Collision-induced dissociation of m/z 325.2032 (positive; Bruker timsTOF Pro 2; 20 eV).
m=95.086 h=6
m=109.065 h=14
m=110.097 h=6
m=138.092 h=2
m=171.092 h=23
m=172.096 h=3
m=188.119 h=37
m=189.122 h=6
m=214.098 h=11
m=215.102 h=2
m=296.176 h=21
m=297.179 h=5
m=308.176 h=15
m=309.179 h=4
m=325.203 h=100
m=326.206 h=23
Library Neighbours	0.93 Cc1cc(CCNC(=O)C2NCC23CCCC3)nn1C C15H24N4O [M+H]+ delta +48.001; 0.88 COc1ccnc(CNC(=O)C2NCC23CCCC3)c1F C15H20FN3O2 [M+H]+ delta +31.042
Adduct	[M+H]+
Candidate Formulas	C16H25FN4O2 (-0.7 ppm), C19H24N4O (+2.8 ppm), C15H30ClFN2O2 (-6.4 ppm); 23 CHNOPSFCl formulas within 10 ppm
Formula	C19H24N4O
Fragments	308.176 C19H22N3O+, 296.176 C18H22N3O+, 188.119 C11H14N3+, 171.092 C11H11N2+, 109.065 C7H9O+
Smiles	O=C(NCCc1ccnn1-c1ccccc1)C1NCC12CCCC2
